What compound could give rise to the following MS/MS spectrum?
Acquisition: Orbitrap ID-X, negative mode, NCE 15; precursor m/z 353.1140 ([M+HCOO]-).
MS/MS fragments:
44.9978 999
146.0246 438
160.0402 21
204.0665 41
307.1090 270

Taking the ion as [M+HCOO]-, the neutral mass is 353.1140 - 44.9982 = 308.1158 Da.
23 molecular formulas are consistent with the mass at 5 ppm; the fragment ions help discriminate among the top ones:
C16H18F2N2S -0.3 ppm, 100%
C18H16N2O3 -1.0 ppm, 100%
C6H16F4N8S +1.0 ppm, 100%
C13H17ClN6O +1.8 ppm, 100%
C11H16N8OS -3.2 ppm, 100%
Coverage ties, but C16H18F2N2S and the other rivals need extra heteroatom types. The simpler C18H16N2O3 is right (-1.0 ppm; RDBE 12).
Breaking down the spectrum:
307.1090 C18H15N2O3-, loss of formic acid from the adduct (CH2O2)
204.0665 C11H10NO3-, loss of C8H7NO2
146.0246 C8H4NO2-, loss of C11H13NO3
44.9978 CHO2-, loss of C18H16N2O3
Rough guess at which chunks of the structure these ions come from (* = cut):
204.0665 *C(=O)OCC(=O)NCCc1ccccc1
146.0246 *OC(=O)c1cccc(C#N)c1
These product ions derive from N#Cc1cccc(C(=O)OCC(=O)NCCc2ccccc2)c1, molecular formula C18H16N2O3.
